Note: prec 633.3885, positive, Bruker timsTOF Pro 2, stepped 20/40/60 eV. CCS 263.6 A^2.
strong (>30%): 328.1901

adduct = [2M+Na]+
formula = C18H27NO3
